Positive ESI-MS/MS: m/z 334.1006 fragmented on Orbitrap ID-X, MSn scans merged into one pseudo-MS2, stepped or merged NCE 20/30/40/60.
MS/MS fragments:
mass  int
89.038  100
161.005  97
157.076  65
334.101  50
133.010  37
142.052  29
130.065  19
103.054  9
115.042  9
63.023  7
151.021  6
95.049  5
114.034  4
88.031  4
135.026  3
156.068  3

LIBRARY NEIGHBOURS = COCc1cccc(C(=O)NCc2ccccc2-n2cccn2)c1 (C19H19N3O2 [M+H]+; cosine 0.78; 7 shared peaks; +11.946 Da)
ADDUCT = [M+H]+
FORMULA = C19H15N3OS
GROUPS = amide; benzene ring; indole; thiophene
SMILES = Cc1[nH]c2ccccc2c1C=NNC(=O)c1csc2ccccc12
NAME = N'-[(2-methyl-1H-indol-3-yl)methylene]-1-benzothiophene-3-carbohydrazide
